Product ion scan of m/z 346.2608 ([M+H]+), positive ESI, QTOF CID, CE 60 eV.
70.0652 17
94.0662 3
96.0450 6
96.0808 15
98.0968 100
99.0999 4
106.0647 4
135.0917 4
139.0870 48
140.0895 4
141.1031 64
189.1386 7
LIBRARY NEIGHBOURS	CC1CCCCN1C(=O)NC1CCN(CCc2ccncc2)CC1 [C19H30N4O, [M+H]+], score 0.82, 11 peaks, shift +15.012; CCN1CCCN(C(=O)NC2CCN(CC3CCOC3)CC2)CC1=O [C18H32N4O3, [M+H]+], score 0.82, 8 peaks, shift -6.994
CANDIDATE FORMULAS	C19H31N5O (+1.9 ppm), C17H36N3O2P (-2.9 ppm), C18H36ClN3O (-3.4 ppm), C18H35NO5 (+5.8 ppm), C19H36FNOS (+9.7 ppm); 9 CHNOPSFCl formulas within 10 ppm
FORMULA	C19H31N5O
NAME	3-(1-methylpiperidin-4-yl)-1-{1-[2-(pyridin-4-yl)ethyl]piperidin-4-yl}urea
SMILES	CN1CCC(NC(=O)NC2CCN(CCc3ccncc3)CC2)CC1
